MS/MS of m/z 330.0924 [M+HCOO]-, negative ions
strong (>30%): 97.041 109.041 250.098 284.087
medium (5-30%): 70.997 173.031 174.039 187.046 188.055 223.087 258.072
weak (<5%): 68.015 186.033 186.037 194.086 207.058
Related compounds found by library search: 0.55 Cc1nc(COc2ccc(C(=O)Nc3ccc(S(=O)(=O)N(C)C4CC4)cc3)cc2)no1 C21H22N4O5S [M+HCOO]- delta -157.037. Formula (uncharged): C15H15N3OS. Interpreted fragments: 284.087 C15H14N3OS-, 109.041 C5H5N2O-, 97.041 C4H5N2O-. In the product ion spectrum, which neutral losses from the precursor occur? CH2O2 (formic acid from the adduct) to 284.087. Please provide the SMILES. N(CC#C)C(=O)NCc1sc(-c2ccccc2)nc1C. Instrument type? Bruker timsTOF Pro 2. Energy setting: 20/40/60 eV combined. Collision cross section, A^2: 185.1.
